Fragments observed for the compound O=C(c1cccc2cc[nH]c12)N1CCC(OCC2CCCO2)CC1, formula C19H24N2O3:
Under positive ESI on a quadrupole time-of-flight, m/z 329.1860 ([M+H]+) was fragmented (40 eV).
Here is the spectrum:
144.0452 [100]  130.0657 [14]  116.0500 [26]  84.0807 [2]
Collision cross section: 174.0
